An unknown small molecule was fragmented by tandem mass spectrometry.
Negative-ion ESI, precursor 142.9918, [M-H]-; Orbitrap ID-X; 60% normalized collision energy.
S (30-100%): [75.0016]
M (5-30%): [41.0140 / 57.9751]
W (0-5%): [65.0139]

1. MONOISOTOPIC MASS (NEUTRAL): 143.9993
2. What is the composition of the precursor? C4H3N2O2S-
3. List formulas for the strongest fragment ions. 75.0016 CH3N2S-; 65.0139 C3HN2-; 57.9751 CNS-; 41.0140 CHN2-
4. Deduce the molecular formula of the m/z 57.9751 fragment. CNS-
5. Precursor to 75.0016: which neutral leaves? C3O2
6. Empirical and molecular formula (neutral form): C4H4N2O2S
7. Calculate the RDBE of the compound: 4
8. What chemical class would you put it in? Organoheterocyclic compounds / Diazines
9. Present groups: lactam
10. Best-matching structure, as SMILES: O=C1CC(=O)NC(S)=N1
11. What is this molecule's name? 2-THIOBARBITURIC ACID
